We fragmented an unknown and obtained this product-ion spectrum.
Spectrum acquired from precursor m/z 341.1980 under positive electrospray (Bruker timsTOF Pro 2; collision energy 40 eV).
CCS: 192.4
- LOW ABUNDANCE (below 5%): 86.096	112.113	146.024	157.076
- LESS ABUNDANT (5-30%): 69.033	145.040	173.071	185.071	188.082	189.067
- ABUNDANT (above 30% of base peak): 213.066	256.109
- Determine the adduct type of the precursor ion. [M+H]+
- What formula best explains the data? C19H24N4O2
- Compound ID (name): N-{2-[cyclopropyl(ethyl)amino]ethyl}-3-(5-cyclopropyl-1,2,4-oxadiazol-3-yl)benzamide
- Enter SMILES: CCN(CCNC(=O)c1cccc(-c2noc(C3CC3)n2)c1)C1CC1
